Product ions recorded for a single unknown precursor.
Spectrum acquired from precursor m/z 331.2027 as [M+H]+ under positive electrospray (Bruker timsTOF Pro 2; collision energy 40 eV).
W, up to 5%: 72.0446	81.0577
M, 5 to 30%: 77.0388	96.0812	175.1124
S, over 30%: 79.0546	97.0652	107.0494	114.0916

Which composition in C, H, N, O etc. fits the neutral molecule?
C19H26N2O3
What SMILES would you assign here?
O=C(NCc1cccc(OC2CCCC2)c1)NC1CC2CCC1O2
So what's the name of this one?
1-{[3-(cyclopentyloxy)phenyl]methyl}-3-{7-oxabicyclo[2.2.1]heptan-2-yl}urea
